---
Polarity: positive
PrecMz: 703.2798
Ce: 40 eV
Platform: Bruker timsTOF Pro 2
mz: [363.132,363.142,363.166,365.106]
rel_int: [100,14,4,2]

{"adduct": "[2M+Na]+", "formula": "C17H17FN6O"}
